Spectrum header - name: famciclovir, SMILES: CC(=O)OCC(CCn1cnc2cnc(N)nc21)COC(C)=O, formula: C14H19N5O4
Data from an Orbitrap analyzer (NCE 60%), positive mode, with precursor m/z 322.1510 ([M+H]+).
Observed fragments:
43.0176 <24> = C2H3O+;
57.0696 <5> = C4H9+;
67.0538 <16> = C5H7+;
85.0644 <6> = C5H9O+;
109.0504 <8>;
136.0613 <100> = C5H6N5+;
148.0613 <12> = C6H6N5+;
202.1083 <7> = C10H12N5+
